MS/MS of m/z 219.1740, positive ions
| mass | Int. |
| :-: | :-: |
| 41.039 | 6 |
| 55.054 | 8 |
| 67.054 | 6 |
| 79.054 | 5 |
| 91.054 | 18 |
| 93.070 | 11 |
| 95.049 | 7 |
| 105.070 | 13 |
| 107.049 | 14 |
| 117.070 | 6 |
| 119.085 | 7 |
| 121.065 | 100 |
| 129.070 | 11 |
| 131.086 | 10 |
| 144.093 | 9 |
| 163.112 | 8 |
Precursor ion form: [M+H]+
So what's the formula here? C15H22O
Exercise: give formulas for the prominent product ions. 121.065 C8H9O+, 107.049 C7H7O+, 91.054 C7H7+
Which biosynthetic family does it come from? Terpenoids > Sesquiterpenoids > Aristolane sesquiterpenoids
Report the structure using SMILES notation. CC1CCCC2=CC(=O)C3C(C3(C)C)C21C
State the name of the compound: Aristolone
Which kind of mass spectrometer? Orbitrap ID-X
CE: NCE 60%
